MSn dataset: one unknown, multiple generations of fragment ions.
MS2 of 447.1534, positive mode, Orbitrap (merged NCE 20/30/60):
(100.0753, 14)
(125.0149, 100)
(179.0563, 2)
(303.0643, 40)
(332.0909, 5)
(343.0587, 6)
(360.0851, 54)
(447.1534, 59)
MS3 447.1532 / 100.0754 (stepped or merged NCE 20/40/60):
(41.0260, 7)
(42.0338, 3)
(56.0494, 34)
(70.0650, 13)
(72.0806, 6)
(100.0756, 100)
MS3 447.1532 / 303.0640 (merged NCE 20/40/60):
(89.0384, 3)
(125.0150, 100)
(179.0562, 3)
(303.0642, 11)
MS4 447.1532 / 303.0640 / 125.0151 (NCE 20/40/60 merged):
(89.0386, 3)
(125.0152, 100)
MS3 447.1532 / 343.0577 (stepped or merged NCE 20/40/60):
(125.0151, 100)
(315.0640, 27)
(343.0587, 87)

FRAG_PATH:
C20H24ClN6O4+, minus C15H14ClN5O3 gives C5H10NO+
C20H24ClN6O4+, minus C6H12N2O2 gives C14H12ClN4O2+, minus C7H6N4O2 gives C7H6Cl+
Which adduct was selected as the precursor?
[M+H]+
Which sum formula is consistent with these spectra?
C20H23ClN6O4
Q: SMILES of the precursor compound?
Cn1c(=O)n(Cc2ccc(Cl)cc2)c(=O)c2c1nc(CN1CCOCC1)n2CC(N)=O
